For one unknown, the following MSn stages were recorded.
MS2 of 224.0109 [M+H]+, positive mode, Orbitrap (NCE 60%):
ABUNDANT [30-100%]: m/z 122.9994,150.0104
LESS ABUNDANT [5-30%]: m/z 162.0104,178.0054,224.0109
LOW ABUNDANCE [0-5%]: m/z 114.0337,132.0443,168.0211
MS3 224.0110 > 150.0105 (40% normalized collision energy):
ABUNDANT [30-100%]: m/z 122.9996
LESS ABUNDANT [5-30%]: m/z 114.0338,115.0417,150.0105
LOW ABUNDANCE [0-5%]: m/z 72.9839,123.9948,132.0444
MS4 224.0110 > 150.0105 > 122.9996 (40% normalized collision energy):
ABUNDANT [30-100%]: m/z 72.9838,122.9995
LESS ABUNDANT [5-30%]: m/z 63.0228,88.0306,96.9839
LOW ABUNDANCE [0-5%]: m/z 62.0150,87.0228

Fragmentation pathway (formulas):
C10H7ClNO3+ -(C2H2O3)-> C8H5ClN+ -(CHN)-> C7H4Cl+
Formula: C10H6ClNO3
Smiles: C(=O)(O)c1c[nH]c2ccc(Cl)cc2c1=O
